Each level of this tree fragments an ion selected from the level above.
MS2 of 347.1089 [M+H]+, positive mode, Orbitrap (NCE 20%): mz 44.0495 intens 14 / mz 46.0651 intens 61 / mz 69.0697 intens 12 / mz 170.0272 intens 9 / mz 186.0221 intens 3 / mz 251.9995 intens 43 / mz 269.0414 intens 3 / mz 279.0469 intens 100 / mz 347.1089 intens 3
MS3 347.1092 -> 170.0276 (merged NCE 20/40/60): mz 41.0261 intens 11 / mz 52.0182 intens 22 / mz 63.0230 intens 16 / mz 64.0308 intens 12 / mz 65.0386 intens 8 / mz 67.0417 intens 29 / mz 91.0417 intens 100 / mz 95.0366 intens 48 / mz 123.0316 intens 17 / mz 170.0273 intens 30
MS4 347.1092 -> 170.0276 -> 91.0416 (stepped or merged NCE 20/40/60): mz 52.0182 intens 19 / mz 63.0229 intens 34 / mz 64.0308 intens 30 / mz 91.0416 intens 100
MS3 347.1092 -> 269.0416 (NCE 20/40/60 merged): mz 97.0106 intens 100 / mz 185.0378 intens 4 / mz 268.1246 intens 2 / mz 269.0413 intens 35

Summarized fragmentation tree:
C14H23N2O4S2+ -(C7H15NO2S)-> C7H8NO2S+
C14H23N2O4S2+ -(C3H10O2)-> C11H13N2O2S2+
Elemental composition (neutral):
C14H22N2O4S2
Structural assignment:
CN(C)S(=O)(=O)c1cc(S(C)(=O)=O)ccc1NCC1CCC1
